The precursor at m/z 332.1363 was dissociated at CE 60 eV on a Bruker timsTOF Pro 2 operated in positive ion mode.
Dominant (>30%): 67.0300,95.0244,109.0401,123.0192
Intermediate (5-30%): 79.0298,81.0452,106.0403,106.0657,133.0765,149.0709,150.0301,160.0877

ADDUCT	[M+H]+
FORMULA	C15H17N5O4
RDBE	10
GROUPS	carboxylic acid; amide
SMILES	CC(C)C(NC(=O)c1cnc(C(=O)O)cn1)c1nc(C2CC2)no1
